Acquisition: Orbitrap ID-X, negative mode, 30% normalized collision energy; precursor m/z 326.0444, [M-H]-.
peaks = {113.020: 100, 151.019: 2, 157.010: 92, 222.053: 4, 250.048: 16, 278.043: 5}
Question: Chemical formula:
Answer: C15H9F4NO3
Question: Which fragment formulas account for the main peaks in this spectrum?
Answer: 278.043 C14H7F3NO2-; 113.020 C6H3F2-
Question: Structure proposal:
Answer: c1(F)cc(F)ccc1C(=O)OCC(=O)Nc1cc(F)cc(F)c1
